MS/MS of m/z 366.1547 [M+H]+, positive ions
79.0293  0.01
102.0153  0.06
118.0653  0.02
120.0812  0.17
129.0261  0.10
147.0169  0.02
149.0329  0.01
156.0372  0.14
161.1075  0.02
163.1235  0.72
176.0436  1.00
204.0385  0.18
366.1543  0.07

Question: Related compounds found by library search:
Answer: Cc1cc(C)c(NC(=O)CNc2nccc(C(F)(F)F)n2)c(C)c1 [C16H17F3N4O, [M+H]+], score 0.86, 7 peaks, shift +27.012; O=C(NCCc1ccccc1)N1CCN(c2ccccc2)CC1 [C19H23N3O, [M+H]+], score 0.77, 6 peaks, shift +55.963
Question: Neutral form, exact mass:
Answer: 365.1463
Question: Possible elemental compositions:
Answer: C18H23NO7 (-0.1 ppm), C17H18F3N5O (+3.0 ppm), C11H20FN7O6 (+4.1 ppm), C17H26F3NS2 (+4.2 ppm), C12H24F4N3O3P (-4.7 ppm); 69 CHNOPSFCl formulas within 10 ppm
Question: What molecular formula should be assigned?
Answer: C17H18F3N5O
Question: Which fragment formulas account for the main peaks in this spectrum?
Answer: 204.0385 C7H5F3N3O+; 176.0436 C6H5F3N3+; 163.1235 C10H15N2+; 156.0372 C6H4F2N3+; 120.0812 C8H10N+
Question: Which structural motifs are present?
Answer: amide; aniline nitrogen; benzene ring; piperazine; pyrimidine; trifluoromethyl
Question: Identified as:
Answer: 1-(4-phenylpiperazin-1-yl)-2-{[4-(trifluoromethyl)pyrimidin-2-yl]amino}ethan-1-one
Question: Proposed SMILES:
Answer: O=C(CNc1nccc(C(F)(F)F)n1)N1CCN(c2ccccc2)CC1
Question: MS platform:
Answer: Bruker timsTOF Pro 2
Question: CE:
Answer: 20/40/60 eV combined
Question: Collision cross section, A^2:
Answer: 184.5
